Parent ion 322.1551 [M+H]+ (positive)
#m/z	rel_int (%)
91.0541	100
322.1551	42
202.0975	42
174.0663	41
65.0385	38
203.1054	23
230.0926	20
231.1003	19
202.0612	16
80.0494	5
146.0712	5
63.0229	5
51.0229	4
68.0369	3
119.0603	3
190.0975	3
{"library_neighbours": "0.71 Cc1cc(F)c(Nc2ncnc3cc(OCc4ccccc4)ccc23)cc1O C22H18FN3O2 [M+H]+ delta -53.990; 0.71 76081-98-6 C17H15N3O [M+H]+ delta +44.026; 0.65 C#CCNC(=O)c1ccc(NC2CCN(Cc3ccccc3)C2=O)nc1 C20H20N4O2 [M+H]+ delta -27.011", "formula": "C19H19N3O2", "groups": "aniline nitrogen; benzene ring", "smiles": "CCn1ccnc(Nc2ccc(OCc3ccccc3)cc2)c1=O", "instrument": "Orbitrap ID-X, MSn scans merged into one pseudo-MS2", "collision_energy": "merged NCE 20/40/45/60"}
